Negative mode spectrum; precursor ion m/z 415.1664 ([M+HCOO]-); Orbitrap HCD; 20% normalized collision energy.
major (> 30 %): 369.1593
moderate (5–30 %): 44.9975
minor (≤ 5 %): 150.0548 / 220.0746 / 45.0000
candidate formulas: C24H22N2O2 (+0.2 ppm), C16H26N4O4S (+1.9 ppm), C14H31N2O5PS (-2.5 ppm); 40 CHNOPSFCl formulas within 5 ppm
formula: C24H22N2O2
class: Organoheterocyclic compounds > Indoles and derivatives
smiles: COc1ccc(C(=O)NCC(c2ccccc2)c2c[nH]c3ccccc23)cc1
name: N-[2-(1H-indol-3-yl)-2-phenylethyl]-4-methoxybenzamide
